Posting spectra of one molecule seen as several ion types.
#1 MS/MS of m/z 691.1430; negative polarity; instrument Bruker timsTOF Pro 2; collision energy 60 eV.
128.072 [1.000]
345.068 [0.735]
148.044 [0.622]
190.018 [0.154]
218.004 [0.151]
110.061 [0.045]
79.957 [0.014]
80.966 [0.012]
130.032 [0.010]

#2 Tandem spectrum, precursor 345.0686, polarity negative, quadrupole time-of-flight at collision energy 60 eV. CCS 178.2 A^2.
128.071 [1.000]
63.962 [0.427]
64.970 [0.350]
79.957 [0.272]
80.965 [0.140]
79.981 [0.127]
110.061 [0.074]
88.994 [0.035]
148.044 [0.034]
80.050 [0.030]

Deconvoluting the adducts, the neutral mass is 346.0751 from 691.1430 as [2M-H]-; 346.0759 from 345.0686 as [M-H]-.
Q: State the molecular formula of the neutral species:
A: C14H19ClN2O4S
Q: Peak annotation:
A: from the [2M-H]- precursor, 218.004 C8H9ClNO2S-; 190.018 C6H8NO4S-; 148.044 C5H10NO2S-; 128.072 C6H10NO2-; 110.061 C6H8NO-
Q: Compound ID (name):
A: 1-{[(3-chlorophenyl)methyl](methyl)sulfamoyl}piperidine-4-carboxylic acid
Q: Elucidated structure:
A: N(C)(Cc1cccc(Cl)c1)S(=O)(=O)N1CCC(C(=O)O)CC1
